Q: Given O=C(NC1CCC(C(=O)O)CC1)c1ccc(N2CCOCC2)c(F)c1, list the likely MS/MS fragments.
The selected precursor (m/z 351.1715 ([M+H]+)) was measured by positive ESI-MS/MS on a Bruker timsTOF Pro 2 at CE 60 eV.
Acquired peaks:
big peaks (>30%): 81.069 / 208.078 / 91.055 / 138.072 / 109.045 / 136.055 / 164.051
mid-size peaks (5-30%): 181.079 / 79.054 / 208.085 / 118.064 / 209.086 / 117.057 / 116.049 / 136.059 / 102.033 / 77.036 / 124.054 / 96.034
CCS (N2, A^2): 194.2
